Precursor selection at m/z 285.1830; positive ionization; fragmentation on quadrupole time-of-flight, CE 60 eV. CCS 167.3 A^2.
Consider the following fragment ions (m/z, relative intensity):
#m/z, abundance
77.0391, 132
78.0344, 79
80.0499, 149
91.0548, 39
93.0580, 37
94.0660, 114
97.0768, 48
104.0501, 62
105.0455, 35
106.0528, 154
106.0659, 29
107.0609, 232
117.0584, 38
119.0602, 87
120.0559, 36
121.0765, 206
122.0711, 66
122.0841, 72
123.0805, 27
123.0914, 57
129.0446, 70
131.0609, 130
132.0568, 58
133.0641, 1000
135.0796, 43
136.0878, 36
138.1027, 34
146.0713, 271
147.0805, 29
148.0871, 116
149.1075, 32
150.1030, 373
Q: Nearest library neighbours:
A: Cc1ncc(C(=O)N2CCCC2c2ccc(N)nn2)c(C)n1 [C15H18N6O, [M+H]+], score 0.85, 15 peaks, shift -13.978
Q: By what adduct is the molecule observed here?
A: [M+H]+
Q: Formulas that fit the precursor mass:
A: C12H21FN6O (-1.3 ppm), C15H20N6 (+2.7 ppm), C10H26FN4O2P (-7.1 ppm), C11H26ClFN4O (-7.7 ppm), C14H27F3S (-10.0 ppm); 14 CHNOPSFCl formulas within 10 ppm
Q: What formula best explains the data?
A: C15H20N6
Q: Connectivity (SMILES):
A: CCc1cc(N2CCCC2c2ccc(N)nn2)nc(C)n1
